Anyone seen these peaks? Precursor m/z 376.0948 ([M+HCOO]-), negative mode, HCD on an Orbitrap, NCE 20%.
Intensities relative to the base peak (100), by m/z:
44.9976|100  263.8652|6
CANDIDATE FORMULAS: C14H16F3N3OS (-0.1 ppm), C12H18F4NO3P (+1.7 ppm), C9H11F2N9O3 (+3.9 ppm), C13H15F2N3O5 (-4.2 ppm); 36 CHNOPSFCl formulas within 5 ppm
FORMULA: C14H16F3N3OS
SMILES: Cn1cc(-c2ccc(CCNC(=O)CCC(F)(F)F)s2)cn1
